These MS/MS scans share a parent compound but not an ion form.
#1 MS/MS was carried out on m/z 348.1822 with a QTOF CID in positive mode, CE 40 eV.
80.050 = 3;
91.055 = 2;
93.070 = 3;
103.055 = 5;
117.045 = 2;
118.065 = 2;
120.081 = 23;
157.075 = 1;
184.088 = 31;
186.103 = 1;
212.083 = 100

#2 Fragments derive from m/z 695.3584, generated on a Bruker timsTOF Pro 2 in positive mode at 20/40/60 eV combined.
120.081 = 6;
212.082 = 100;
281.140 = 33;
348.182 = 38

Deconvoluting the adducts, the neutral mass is 347.1749 from 348.1822 as [M+H]+, 347.1756 from 695.3584 as [2M+H]+.
Q: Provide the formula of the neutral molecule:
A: C20H21N5O
Q: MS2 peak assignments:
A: from the [2M+H]+ precursor, 348.182 C20H22N5O+; 281.140 C16H17N4O+; 212.082 C12H10N3O+; 120.081 C8H10N+
Q: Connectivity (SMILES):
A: [nH]1cccc1C1CCCN1C(=O)c1ccc(-c2nc(C3CC3)n[nH]2)cc1
